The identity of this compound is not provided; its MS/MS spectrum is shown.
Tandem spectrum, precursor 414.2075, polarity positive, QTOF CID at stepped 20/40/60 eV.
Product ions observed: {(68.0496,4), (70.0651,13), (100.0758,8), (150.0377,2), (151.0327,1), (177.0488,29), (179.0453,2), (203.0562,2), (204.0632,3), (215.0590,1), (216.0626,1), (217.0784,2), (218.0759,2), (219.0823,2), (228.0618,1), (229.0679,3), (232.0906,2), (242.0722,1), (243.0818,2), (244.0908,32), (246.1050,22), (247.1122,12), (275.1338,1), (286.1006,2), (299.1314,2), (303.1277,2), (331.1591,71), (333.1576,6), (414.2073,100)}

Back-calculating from [M+H]+, 414.2075 - 1.0073 yields a neutral mass of 413.2002 Da.
86 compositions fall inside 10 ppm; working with C20H27N7OS (+1.1 ppm; RDBE 11).
Fragment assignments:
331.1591 C17H23N4OS+, loss of C3H5N3
246.1050 C13H16N3S+, loss of C7H12N4O
244.0908 C13H14N3S+, loss of C7H14N4O
177.0488 C9H9N2S+, loss of C11H19N5O
100.0758 C5H10NO+, loss of C15H18N6S; methylene-morpholinium
70.0651 C4H8N+, loss of C16H20N6OS; pyrrolinium (proline/pyrrolidine immonium)
68.0496 C4H6N+, loss of C16H22N6OS
Our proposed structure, Cc1sc2nc(CN3CCOCC3)nc(N3CCCC3c3nncn3C)c2c1C, matches the formula C20H27N7OS.
